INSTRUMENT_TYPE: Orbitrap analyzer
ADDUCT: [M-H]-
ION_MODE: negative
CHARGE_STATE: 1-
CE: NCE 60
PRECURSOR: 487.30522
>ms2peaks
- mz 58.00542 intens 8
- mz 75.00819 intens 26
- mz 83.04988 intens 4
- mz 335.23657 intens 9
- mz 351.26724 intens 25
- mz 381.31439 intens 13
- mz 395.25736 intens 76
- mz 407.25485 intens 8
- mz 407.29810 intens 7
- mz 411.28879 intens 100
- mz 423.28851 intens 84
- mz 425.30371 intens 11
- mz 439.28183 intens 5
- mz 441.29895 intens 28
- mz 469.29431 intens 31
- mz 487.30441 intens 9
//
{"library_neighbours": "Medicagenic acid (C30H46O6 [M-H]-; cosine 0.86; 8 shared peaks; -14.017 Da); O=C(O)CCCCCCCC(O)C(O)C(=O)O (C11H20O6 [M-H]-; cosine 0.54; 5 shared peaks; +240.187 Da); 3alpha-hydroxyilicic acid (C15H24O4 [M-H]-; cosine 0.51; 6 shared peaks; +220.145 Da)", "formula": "C29H44O6", "fragments": "469.29431 C29H41O5-; 441.29895 C28H41O4-; 423.28851 C28H39O3-; 411.28879 C27H39O3-; 395.25736 C26H35O3-", "groups": "carboxylic acid, alcohol", "name": "Polygalic acid", "smiles": "CC12CCC3C(C)(CC(O)C(O)C3(C)C(=O)O)C1CCC1=C2CCC2(C(=O)O)CCC(C)(C)CC12", "reported_from": "Bellis perennis"}
